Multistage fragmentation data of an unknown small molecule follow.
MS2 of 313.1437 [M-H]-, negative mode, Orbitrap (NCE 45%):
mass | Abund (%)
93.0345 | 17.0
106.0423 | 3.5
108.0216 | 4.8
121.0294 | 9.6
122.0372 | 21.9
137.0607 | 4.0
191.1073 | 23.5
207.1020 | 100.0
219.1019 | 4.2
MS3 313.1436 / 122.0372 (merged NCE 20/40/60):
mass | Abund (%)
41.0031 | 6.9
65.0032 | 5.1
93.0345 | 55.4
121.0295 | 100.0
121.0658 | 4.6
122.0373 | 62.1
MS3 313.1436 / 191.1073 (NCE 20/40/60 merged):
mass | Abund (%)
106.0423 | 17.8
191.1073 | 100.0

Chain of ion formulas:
C19H21O4-, minus C12H15O2 gives C7H6O2-
C19H21O4-, minus C7H6O2 gives C12H15O2-
Q: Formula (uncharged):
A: C19H22O4
Q: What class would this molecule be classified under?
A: Diarylheptanoids / Linear diarylheptanoids
Q: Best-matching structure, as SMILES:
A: O=C(CCCCc1ccc(O)cc1)CCc1ccc(O)c(O)c1
